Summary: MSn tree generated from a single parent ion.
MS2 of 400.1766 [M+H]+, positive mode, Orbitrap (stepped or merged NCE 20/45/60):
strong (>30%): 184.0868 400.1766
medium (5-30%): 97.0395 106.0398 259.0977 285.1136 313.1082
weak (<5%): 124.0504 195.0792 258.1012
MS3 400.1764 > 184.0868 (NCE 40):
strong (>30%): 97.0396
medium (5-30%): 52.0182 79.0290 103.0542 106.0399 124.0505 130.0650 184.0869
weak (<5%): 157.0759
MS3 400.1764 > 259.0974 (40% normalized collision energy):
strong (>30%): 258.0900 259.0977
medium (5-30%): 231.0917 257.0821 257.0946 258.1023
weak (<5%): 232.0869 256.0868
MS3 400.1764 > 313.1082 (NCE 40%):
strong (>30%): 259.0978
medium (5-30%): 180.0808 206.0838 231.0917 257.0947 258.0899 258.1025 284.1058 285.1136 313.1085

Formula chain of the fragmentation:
C23H22N5O2+ -(C4H9NO)-> C19H13N4O+
{"formula": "C23H21N5O2", "smiles": "O=C(c1cccc(Nc2c(-c3ccccc3)nc3cnccn23)c1)N1CCOCC1", "name": "N-[3-(MORPHOLINE-4-CARBONYL)PHENYL]-2-PHENYLIMIDAZO[1,2-A]PYRAZIN-3-AMINE"}
